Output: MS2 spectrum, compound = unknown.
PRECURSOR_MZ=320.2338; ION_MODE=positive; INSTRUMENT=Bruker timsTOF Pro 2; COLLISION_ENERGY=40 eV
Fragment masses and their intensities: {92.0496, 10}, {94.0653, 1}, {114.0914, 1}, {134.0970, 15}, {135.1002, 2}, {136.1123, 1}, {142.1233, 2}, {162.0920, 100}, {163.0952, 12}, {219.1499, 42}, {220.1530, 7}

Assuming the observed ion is [M+H]+, M is 320.2338 - 1.0073 = 319.2265 Da.
We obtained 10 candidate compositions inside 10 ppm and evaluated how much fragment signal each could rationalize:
C18H29N3O2 +1.7 ppm, 91%
C13H30ClN7 +4.4 ppm, 75%
C11H26FN9O +6.5 ppm, 25%
C13H27F2N7 -9.6 ppm, 56%
best_formula=C18H29N3O2 ppm_error=+1.7 rdbe=6
Proposed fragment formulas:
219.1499 C13H19N2O+, loss of C5H11NO
162.0920 C10H12NO+, loss of C8H18N2O
134.0970 C9H12N+, loss of C9H18N2O2
92.0496 C6H6N+, loss of C12H24N2O2
Cleaved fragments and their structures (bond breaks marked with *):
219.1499 *CCCNC(=O)c1cccc(NC(C)C)c1
162.0920 *C(=O)c1cccc(NC(C)C)c1
134.0970 *c1cccc(NC(C)C)c1
92.0496 *Nc1cccc(*)c1
Everything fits C(=O)(NCCCN1CCC(O)CC1)c1cccc(NC(C)C)c1, a C18H29N3O2 molecule.
